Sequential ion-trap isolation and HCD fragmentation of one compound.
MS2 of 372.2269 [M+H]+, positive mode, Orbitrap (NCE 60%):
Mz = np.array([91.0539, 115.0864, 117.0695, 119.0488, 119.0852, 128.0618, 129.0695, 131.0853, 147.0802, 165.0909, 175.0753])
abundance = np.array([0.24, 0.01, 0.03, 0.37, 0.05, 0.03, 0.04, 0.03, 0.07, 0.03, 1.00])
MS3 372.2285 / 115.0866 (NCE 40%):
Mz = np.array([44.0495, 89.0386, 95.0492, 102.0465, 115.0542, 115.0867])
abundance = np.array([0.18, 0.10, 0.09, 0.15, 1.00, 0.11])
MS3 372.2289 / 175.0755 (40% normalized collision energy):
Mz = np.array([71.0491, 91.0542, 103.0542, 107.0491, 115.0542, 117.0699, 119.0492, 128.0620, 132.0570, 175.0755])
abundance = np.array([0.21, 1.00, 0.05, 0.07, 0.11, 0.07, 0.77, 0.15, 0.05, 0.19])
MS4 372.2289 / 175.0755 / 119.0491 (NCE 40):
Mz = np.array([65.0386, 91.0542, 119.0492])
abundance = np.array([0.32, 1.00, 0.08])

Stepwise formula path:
C21H30N3O3+, minus C16H19NO2 gives C5H11N2O+
C21H30N3O3+, minus C10H19N3O gives C11H11O2+, minus C3H4O gives C8H7O+
FORMULA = C21H29N3O3
SMILES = CCN1CCN(C2CCN(C(=O)c3cccc(C4CCOC4)c3)CC2)C1=O
